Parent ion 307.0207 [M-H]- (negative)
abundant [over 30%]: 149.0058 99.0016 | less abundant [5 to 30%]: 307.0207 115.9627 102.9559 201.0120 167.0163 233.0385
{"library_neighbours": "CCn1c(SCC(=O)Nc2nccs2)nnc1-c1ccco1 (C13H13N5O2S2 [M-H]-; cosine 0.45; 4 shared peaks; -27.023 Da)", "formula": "C13H12N2O3S2", "precursor_ion": "C13H11N2O3S2-", "fragments": "167.0163 C8H7O2S-; 149.0058 C8H5OS-; 99.0016 C3H3N2S-", "rdbe": "9", "groups": "ester; amide; methoxy; thioether; benzene ring; thiazole", "smiles": "COC(=O)c1ccccc1SCC(=O)Nc1nccs1", "instrument": "Orbitrap ID-X", "collision_energy": "NCE 20%"}
